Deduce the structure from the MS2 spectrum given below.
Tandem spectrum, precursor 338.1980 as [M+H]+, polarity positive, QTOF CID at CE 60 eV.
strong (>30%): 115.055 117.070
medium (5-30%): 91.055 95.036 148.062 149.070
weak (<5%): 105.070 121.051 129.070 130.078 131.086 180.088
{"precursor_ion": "C19H24N5O+", "diagnostic_ions": "91.055 = benzyl/tropylium", "formula": "C19H23N5O", "rdbe": "11", "smiles": "c1nc2nc(COC)cc(NC3c4ccccc4CCCC3C)n2n1"}
